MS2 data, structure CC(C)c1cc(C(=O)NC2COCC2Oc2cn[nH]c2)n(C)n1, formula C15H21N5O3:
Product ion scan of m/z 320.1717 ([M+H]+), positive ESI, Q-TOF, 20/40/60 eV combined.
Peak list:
81.0468 / 37 [C4H5N2+]
83.0612 / 40 [C4H7N2+]
108.0685 / 38 [C6H8N2+]
109.0402 / 38 [C5H5N2O+]
109.0766 / 61 [C6H9N2+]
123.0922 / 52 [C7H11N2+]
137.0715 / 52 [C7H9N2O+]
151.0870 / 980 [C8H11N2O+]
151.1236 / 225
166.0993 / 167 [C8H12N3O+]
168.1139 / 43 [C8H14N3O+]
320.1724 / 1000 [C15H22N5O3+]
